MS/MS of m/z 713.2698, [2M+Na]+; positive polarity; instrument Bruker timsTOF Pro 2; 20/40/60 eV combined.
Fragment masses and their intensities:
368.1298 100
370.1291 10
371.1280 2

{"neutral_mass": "345.1399", "formula": "C19H23NO3S"}
